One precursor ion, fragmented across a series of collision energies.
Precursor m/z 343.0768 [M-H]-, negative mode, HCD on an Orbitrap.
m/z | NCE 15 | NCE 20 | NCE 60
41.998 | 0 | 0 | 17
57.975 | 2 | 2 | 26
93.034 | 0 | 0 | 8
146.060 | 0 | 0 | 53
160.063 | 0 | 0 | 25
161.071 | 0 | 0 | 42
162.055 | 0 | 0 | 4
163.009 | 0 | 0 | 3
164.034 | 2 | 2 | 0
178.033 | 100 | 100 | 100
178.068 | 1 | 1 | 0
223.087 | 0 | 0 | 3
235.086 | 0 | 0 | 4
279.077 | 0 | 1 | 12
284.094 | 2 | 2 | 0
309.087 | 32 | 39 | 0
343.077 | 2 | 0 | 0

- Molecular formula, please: C17H16N2O4S
- Compound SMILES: O1COc2cc(C(=O)NC(=S)Nc3cc(C)cc(C)c3O)ccc21
